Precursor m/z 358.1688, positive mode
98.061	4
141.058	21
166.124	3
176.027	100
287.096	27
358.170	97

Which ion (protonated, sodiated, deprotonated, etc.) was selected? [M+H]+. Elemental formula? C20H24ClN3O. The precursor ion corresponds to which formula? C20H25ClN3O+. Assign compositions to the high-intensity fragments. 287.096 C16H16ClN2O+, 176.027 C10H7ClN+, 141.058 C10H7N+. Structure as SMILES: O=C(C1CCC(NCc2cc(Cl)cc3cccnc23)C1)N1CCCC1. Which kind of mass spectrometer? Bruker timsTOF Pro 2. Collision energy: stepped 20/40/60 eV. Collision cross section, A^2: 188.9.
